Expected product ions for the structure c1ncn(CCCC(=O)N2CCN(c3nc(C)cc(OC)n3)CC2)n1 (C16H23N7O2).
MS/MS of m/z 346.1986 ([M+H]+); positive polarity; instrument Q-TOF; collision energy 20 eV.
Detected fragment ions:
192.1140:6[C10H14N3O+] 193.1094:7[C9H13N4O+] 277.1666:100[C14H21N4O2+] 346.1997:28[C16H24N7O2+]
